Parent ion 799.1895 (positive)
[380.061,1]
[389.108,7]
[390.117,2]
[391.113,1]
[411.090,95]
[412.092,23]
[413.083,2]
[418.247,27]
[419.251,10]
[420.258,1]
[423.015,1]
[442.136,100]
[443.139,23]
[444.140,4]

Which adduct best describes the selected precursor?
[2M+Na]+
Neutral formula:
C18H17FN4O3S
Which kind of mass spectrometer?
Bruker timsTOF Pro 2
Which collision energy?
stepped 20/40/60 eV
CCS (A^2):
270.3
